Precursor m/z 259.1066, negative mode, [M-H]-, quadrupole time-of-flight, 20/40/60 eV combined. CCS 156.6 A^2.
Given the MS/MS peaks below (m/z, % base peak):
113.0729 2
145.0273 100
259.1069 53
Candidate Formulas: C12H15F3N2O (+0.9 ppm), C7H18F2N4O2S (+7.8 ppm), C6H18ClFN6O2 (-9.6 ppm); 18 CHNOPSFCl formulas within 10 ppm
Formula: C12H15F3N2O
Fragments: 145.0273 C7H4F3-
Rdbe: 5
Name: N-(3-amino-2-methylpropyl)-4-(trifluoromethyl)benzamide
Smiles: CC(CN)CNC(=O)c1ccc(C(F)(F)F)cc1
